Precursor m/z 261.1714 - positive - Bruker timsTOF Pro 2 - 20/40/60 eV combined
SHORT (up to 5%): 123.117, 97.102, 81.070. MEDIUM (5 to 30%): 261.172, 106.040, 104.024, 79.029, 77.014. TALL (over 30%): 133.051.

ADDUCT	[M+H]+
NEUTRAL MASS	260.1637
PRECURSOR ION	C14H21N4O+
FORMULA	C14H20N4O
RDBE	7
SMILES	CC(C)(C)C1OCCC1CNc1cnc(C#N)cn1
